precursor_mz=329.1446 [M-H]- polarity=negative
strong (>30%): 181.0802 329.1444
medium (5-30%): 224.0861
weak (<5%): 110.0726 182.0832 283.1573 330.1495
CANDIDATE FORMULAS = C17H22N4OS (+1.3 ppm), C13H27FO6S (+1.9 ppm), C9H26N6O3S2 (+3.3 ppm), C9H18F4N8O (-6.3 ppm), C13H24F2O7 (+8.7 ppm); 46 CHNOPSFCl formulas within 10 ppm
FORMULA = C17H22N4OS
FRAGMENTS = 224.0861 C10H14N3OS-; 181.0802 C9H13N2S-
SMILES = O=C(NCCc1ccccn1)Nc1nc2c(s1)CCCCCC2
INSTRUMENT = Bruker timsTOF Pro 2
COLLISION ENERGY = 20 eV
CCS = 186.1
